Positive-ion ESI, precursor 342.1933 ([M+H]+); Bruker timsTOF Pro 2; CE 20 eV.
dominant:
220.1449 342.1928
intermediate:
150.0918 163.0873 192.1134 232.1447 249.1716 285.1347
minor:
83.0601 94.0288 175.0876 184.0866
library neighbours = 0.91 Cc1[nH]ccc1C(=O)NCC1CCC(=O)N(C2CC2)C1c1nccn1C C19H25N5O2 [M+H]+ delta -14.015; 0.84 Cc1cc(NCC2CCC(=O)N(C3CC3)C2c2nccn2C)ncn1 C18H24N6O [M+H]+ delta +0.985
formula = C18H23N5O2
fragments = 285.1347 C15H17N4O2+; 249.1716 C13H21N4O+; 232.1447 C13H18N3O+; 220.1449 C12H18N3O+; 192.1134 C10H14N3O+; 163.0873 C9H11N2O+; 150.0918 C9H12NO+
smiles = Cn1ccnc1C1C(CNC(=O)c2cc[nH]c2)CCC(=O)N1C1CC1
